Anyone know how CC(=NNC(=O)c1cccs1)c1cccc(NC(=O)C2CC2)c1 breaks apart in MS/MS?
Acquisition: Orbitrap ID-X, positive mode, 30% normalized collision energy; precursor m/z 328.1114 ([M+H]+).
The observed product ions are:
# M/Z	int	annotation
110.990	1.00	C5H3OS+
201.102	0.46	C12H13N2O+
328.111	0.10	C17H18N3O2S+
69.033	0.08	C4H5O+
125.017	0.07	C5H5N2S+
176.082	0.06	C9H10N3O+
260.085	0.06	C13H14N3OS+
178.086	0.03
160.076	0.03	C10H10NO+
